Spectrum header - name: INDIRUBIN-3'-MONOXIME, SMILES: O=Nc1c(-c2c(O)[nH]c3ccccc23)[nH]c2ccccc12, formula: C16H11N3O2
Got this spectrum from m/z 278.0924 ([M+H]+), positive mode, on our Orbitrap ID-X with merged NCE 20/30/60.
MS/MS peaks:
> 30 %: [260.082 261.090 278.093]
5–30 %: [132.044 205.076 218.084 232.087 233.095]
